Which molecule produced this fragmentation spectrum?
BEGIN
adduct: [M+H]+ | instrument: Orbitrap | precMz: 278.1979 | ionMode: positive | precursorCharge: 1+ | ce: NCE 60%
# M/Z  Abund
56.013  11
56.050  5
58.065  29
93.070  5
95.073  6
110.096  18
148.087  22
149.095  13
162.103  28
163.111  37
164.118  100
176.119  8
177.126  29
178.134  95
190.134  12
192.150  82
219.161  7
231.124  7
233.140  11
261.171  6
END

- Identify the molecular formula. C14H23N5O
- Structural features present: urea, pyrimidine
- Deduced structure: CC(C)(C)c1ccnc(N2CCCN(C(N)=O)CC2)n1
